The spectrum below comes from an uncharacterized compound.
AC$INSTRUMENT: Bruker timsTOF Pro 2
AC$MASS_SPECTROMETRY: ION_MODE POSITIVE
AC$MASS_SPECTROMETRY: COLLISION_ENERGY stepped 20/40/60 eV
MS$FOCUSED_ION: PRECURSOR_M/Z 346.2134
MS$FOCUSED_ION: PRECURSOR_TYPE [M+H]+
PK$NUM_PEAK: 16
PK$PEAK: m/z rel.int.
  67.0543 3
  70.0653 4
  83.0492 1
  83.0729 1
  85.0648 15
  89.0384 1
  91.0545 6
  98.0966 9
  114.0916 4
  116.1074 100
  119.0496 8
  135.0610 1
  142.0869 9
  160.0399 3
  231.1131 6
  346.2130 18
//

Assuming [M+H]+, subtracting the adduct gives 346.2134 - 1.0073 = 345.2061 Da for the neutral.
How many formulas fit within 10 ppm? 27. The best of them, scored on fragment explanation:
C16H28FN3O4 -0.8 ppm, 90%
C17H32NO4P -2.2 ppm, 89%
C19H27N3O3 +2.6 ppm, 99%
C13H28N7O2P +5.5 ppm, 97%
C12H24FN9O2 +7.0 ppm, 98%
The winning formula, C19H27N3O3, shows a +2.6 ppm deviation and RDBE 8.
Assigned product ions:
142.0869 C7H12NO2+, loss of C12H16N2O
119.0496 C8H7O+, loss of C11H21N3O2
116.1074 C6H14NO+, loss of C13H14N2O2
98.0966 C6H12N+, loss of C13H16N2O3
85.0648 C5H9O+, loss of C14H19N3O2
Each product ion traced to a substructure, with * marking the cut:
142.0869 *C(=O)N(C)CC1CCCO1
119.0496 *Cc1cccc(C(*)=O)c1
116.1074 *N(C)CC1CCCO1
85.0648 *CC1CCCO1
Result: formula C19H27N3O3, SMILES C1CCN(C(=O)c2cccc(CNC(=O)N(C)CC3CCCO3)c2)C1
